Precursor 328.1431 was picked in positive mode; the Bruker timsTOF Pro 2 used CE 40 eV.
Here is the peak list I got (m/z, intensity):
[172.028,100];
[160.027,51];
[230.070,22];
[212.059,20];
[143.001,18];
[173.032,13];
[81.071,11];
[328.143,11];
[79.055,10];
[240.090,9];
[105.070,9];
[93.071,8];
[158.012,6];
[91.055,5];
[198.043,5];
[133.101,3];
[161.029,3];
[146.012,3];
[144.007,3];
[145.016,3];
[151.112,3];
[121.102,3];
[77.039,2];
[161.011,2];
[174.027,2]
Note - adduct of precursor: [M+H]+
Neutral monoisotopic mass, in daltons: 327.1350
From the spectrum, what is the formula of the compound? C15H22ClN3O3
Composition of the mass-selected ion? C15H23ClN3O3+
Fragment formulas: 240.090 C11H15ClN3O+, 230.070 C9H13ClN3O2+, 212.059 C9H11ClN3O+, 172.028 C6H7ClN3O+, 160.027 C5H7ClN3O+, 143.001 C5H4ClN2O+, 81.071 C6H9+, 79.055 C6H7+
Ring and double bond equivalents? 6
Propose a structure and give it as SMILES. COc1ncc(Cl)c(N2CCCC2C2COCCC2(C)O)n1
Q: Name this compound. 3-[1-(5-chloro-2-methoxypyrimidin-4-yl)pyrrolidin-2-yl]-4-methyloxan-4-ol
